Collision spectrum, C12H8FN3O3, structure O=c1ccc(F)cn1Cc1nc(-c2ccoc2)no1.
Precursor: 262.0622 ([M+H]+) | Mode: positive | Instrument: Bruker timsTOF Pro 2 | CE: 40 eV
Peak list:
| mz | relative abundance | Annotation |
| :-: | :-: | :-: |
| 71.030 | 24 |  |
| 78.035 | 34 |  |
| 96.025 | 91 | C5H3FN+ |
| 98.041 | 999 | C5H5FN+ |
| 126.036 | 295 | C6H5FNO+ |
| 154.030 | 23 |  |
